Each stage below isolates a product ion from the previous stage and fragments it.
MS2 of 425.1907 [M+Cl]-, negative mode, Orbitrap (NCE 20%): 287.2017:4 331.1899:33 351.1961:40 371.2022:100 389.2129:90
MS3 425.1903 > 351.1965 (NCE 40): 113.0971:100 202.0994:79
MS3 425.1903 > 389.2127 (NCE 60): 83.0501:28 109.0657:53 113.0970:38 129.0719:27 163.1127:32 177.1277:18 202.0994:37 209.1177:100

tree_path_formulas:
C20H32ClF2O5- -(ClFH4O)-> C20H28FO4-
C20H32ClF2O5- -(ClH)-> C20H31F2O5-
- Provide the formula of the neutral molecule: C20H32F2O5
- So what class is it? Lipids and lipid-like molecules > Fatty Acyls > Eicosanoids
- Structure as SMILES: C(CCCC(=O)O)CCC1C(=O)CC2OC(O)(C(F)(F)CCCC)CCC21
- Compound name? Lubiprostone
